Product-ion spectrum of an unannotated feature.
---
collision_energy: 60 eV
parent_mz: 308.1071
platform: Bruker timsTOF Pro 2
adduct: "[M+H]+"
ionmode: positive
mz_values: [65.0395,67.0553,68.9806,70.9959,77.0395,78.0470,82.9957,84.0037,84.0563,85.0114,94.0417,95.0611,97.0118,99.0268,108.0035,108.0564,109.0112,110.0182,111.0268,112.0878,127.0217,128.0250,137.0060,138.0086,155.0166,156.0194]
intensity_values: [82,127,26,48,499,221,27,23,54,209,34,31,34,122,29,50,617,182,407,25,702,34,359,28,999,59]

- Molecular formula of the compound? C14H17N3O3S
- Key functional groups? carboxylic acid; tertiary amine; pyrrolidine; thiophene
- Write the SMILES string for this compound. Cc1nc(C2CCN(Cc3cc(C(=O)O)sc3C)C2)no1
